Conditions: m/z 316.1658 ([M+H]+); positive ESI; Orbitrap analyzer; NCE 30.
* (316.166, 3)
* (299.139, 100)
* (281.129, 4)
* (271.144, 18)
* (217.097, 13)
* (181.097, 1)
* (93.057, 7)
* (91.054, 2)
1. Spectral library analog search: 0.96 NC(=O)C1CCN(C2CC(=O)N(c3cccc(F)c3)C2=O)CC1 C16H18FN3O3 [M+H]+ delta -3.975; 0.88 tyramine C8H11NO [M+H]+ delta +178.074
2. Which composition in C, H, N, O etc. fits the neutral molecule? C17H21N3O3
3. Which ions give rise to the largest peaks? 299.139 C17H19N2O3+; 281.129 C17H17N2O2+; 271.144 C16H19N2O2+; 217.097 C12H13N2O2+; 93.057 C6H7N+
4. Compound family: Amino acids, peptides, and analogues
5. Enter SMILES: NC(=O)C1CCN(C2CC(=O)N(Cc3ccccc3)C2=O)CC1
